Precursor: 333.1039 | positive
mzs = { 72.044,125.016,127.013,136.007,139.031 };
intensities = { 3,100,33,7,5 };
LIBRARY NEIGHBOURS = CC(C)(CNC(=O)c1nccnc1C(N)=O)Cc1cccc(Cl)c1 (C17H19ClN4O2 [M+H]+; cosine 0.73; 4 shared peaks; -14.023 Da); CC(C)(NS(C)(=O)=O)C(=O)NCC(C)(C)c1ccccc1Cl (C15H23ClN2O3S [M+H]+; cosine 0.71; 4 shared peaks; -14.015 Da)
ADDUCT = [M+H]+
CANDIDATE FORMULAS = C14H21ClN2O3S (+1.5 ppm), C13H21N2O4PS (+2.0 ppm), C11H20Cl2F2N4O (-4.8 ppm); 79 CHNOPSFCl formulas within 10 ppm
FORMULA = C14H21ClN2O3S
PRECURSOR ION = C14H22ClN2O3S+
FRAGMENTS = 139.031 C8H8Cl+; 136.007 C3H6NO3S+; 125.016 C7H6Cl+
SMILES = CNS(=O)(=O)CC(=O)N(C)C(c1ccccc1Cl)C(C)C
INSTRUMENT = Bruker timsTOF Pro 2
COLLISION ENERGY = 40 eV
CCS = 170.6
